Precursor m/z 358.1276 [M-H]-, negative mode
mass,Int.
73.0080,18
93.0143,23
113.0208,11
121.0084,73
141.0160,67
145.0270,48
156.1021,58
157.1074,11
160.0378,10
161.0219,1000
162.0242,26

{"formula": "C17H20F3NO4", "fragments": "161.0219 C7H4F3O-; 156.1021 C8H14NO2-; 141.0160 C7H3F2O-", "rdbe": "7", "smiles": "O=C(O)CCC1CCCN(C(=O)COc2cccc(C(F)(F)F)c2)C1", "instrument": "Bruker timsTOF Pro 2", "collision_energy": "60 eV", "ccs": "191.6"}
